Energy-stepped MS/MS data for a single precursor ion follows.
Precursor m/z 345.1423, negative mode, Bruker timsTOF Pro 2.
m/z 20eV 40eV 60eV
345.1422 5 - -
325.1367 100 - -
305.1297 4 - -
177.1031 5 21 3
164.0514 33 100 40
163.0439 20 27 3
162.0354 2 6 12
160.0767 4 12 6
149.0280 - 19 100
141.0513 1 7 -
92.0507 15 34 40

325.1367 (C19H18FN2O2-) is most intense at low collision energy but is overtaken by 149.0280 (C8H4FNO-) at high collision energy.
1. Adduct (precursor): [M-H]-
2. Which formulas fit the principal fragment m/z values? 325.1367 C19H18FN2O2-; 177.1031 C10H13N2O-; 164.0514 C9H7FNO-; 163.0439 C9H6FNO-; 160.0767 C10H10NO-; 149.0280 C8H4FNO-; 92.0507 C6H6N-
3. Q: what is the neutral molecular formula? C19H20F2N2O2
4. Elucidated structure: CC(C(=O)NC(C)(C)C(=O)Nc1ccccc1)c1c(F)cccc1F
